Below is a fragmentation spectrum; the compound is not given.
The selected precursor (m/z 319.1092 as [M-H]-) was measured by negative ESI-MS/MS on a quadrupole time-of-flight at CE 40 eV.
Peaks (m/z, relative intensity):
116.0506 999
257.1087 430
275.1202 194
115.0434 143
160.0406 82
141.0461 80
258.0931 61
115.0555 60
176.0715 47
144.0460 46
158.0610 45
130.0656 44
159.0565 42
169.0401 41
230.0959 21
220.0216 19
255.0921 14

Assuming [M-H]-, what neutral mass results? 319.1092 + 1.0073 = 320.1165 Da.
Even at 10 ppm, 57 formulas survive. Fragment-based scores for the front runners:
C10H18FN6O3P +0.9 ppm, 99%
C19H16N2O3 +1.2 ppm, 99%
C16H17FN2O4 -2.4 ppm, 99%
C10H21N6O2PS -6.1 ppm, 97%
Coverage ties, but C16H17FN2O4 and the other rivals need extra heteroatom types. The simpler C19H16N2O3 is right (+1.2 ppm; RDBE 13).
Interpreting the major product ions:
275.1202 C18H15N2O-, loss of carbon dioxide (CO2)
258.0931 C18H12NO-, loss of CH3NO2
257.1087 C18H13N2-, loss of CH2O3
176.0715 C10H10NO2-, loss of C9H5NO
160.0406 C9H6NO2-, loss of C10H9NO
141.0461 C9H5N2-, loss of C10H10O3
116.0506 C8H6N-, loss of C11H9NO3
115.0555 C9H7-, loss of C10H8N2O3
115.0434 C8H5N-, loss of C11H10NO3
Fragments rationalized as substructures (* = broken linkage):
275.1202 *C1Cc2ccccc2CN1C(=O)c1cccc2cc[nH]c12
176.0715 *N1Cc2ccccc2CC1C(=O)O
116.0506 *c1cccc2cc[nH]c12
115.0434 *c1cccc2cc[nH]c12
We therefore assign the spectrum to O=C(O)C1Cc2ccccc2CN1C(=O)c1cccc2cc[nH]c12, a compound of formula C19H16N2O3.
